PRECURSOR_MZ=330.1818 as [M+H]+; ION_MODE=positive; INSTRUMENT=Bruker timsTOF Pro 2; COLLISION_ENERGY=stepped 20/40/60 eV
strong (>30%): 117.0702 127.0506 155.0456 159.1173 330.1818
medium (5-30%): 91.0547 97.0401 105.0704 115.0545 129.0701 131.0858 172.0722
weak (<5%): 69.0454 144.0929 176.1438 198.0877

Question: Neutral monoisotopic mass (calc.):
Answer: 329.1739
Question: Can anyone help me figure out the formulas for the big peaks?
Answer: 159.1173 C12H15+; 127.0506 C5H7N2O2+; 117.0702 C9H9+
Question: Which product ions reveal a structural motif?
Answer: 91.0547 = benzyl/tropylium
Question: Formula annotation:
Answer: C18H23N3O3
Question: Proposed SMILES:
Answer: CC1CC(c2ccccc2)C(C)N1C(=O)COCc1nc(C)no1
